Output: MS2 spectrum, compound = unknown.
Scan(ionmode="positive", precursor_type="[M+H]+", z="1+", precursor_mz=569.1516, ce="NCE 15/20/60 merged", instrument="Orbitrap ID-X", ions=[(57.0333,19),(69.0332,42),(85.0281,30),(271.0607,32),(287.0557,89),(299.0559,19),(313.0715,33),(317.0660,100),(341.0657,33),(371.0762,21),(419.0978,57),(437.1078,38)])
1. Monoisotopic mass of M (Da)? 568.1428
2. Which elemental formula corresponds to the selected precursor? C25H29O15+
3. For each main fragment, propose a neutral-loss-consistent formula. 419.0978 C20H19O10+, 317.0660 C16H13O7+, 287.0557 C15H11O6+
4. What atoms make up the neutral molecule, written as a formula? C25H28O15
5. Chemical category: 1-benzopyrans
6. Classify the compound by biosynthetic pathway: Shikimates and Phenylpropanoids; Xanthones
7. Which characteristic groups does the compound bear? phenol; alcohol; methoxy; benzene ring
8. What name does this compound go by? Polygalaxanthone III
9. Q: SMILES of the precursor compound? COc1cc2c(=O)c3c(O)c(C4OC(COC5OCC(O)(CO)C5O)C(O)C(O)C4O)c(O)cc3oc2cc1O
